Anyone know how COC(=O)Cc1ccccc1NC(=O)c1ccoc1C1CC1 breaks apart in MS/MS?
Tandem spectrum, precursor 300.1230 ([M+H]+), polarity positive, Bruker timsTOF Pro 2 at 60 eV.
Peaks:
| m/z | rel. int. |
|---|---|
| 77.0396 | 999 |
| 79.0552 | 363 |
| 107.0498 | 224 |
CCS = 168.9
